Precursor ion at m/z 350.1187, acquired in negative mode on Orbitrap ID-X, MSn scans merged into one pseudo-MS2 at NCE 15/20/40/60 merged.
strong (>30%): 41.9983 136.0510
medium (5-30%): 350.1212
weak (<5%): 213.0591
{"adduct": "[M-H]-", "neutral_mass": "351.1262", "candidate_formulas": "C16H27ClFNS2 (+0.7 ppm), C16H19ClFN5O (-0.7 ppm), C11H16F3N7O3 (-2.0 ppm), C14H26NO5PS (-2.7 ppm); 38 CHNOPSFCl formulas within 5 ppm", "formula": "C16H19ClFN5O", "fragments": "136.0510 C6H6N3O-, 41.9983 CNO-", "rdbe": "9", "groups": "aniline nitrogen, urea, benzene ring, piperazine, pyrazole, aryl fluoride, aryl chloride", "smiles": "Cc1cc(CNC(=O)N2CCN(c3ccc(F)cc3Cl)CC2)n[nH]1", "name": "4-(2-chloro-4-fluorophenyl)-N-[(3-methyl-1H-pyrazol-5-yl)methyl]piperazine-1-carboxamide"}
